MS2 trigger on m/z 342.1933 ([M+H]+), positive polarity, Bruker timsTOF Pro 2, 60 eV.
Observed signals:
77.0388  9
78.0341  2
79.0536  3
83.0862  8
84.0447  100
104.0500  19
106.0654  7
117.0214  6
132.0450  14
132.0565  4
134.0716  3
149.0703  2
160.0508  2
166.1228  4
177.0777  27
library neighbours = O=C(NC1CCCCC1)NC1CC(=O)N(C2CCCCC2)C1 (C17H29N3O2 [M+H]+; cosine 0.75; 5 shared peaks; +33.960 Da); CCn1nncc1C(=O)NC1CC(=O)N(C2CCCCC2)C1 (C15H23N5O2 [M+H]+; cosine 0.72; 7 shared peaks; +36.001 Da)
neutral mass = 341.1852
candidate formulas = C15H24FN5O3 (-0.9 ppm), C18H23N5O2 (+2.5 ppm), C10H27N7O4S (+4.4 ppm), C15H29F2NO3S (+7.0 ppm); 32 CHNOPSFCl formulas within 10 ppm
formula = C18H23N5O2
diagnostic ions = 77.0388 = phenyl
rdbe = 10
groups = amide; lactam; benzene ring
smiles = Cn1nnc2cc(C(=O)NC3CC(=O)N(C4CCCCC4)C3)ccc21
